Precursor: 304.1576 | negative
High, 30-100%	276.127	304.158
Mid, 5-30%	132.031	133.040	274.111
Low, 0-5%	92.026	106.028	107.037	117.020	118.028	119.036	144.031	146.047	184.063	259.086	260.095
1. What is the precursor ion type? [M-H]-
2. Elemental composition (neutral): C18H19N5
3. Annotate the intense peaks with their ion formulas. 276.127 C16H14N5-, 274.111 C16H12N5-, 184.063 C9H6N5-, 133.040 C5H3N5-, 132.031 C5H2N5-, 117.020 C5HN4-
4. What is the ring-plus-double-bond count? 12
5. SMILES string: c1ccc(C2CN(c3ncnc4nc[nH]c34)CC23CCC3)cc1
6. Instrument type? Bruker timsTOF Pro 2
7. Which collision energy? 20/40/60 eV combined
8. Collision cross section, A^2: 272.7
